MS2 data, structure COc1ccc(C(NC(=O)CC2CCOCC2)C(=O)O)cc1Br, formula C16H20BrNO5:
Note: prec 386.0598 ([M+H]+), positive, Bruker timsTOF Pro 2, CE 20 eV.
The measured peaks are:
	83.049 <13> "C5H7O+"
	127.076 <16> "C7H11O2+"
	164.048 <5>
	213.987 <7> "C8H9BrNO+"
	242.966 <100> "C9H8BrO3+"
	259.991 <5> "C9H11BrNO3+"
	386.060 <5> "C16H21BrNO5+"
Ion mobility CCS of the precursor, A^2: 184.0
